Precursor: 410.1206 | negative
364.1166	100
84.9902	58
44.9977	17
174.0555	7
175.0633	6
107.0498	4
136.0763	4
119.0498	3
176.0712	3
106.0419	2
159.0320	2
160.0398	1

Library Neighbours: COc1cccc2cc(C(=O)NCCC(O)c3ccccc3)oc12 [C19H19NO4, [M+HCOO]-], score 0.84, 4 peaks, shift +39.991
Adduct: [M+HCOO]-
Formula: C19H18F3NO3
Neutral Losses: CH2O2 (formic acid from the adduct) to 364.1166
Smiles: CN(Cc1cccc(O)c1)C(=O)C1CC1c1ccccc1OC(F)(F)F
Instrument: Orbitrap ID-X
Collision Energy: merged NCE 15/20/60
